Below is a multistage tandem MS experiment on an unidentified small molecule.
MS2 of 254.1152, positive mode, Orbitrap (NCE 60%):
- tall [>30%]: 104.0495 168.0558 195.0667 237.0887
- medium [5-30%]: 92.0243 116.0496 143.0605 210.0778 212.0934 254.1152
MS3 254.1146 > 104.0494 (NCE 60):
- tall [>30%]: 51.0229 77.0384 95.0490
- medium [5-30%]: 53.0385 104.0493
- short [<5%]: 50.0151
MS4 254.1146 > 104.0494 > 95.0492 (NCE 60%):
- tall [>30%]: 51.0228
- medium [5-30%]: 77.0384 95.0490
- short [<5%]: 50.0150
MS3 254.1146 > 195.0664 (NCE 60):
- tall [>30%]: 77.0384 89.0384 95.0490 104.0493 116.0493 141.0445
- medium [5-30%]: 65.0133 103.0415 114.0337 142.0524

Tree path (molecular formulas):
C12H12N7+ -(CH5N3)-> C11H7N4+
1. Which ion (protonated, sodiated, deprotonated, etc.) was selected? [M+H]+
2. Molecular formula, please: C12H11N7
3. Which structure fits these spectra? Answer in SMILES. Nc1nc(N)c2nc(-c3ccccc3)c(N)nc2n1
4. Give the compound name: triamterene
